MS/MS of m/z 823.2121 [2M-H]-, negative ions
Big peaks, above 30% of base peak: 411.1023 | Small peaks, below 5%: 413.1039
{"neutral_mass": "412.1093", "formula": "C21H20N2O5S", "fragments": "411.1023 C21H19N2O5S-", "instrument": "Bruker timsTOF Pro 2", "collision_energy": "20 eV", "ccs": "261.8"}
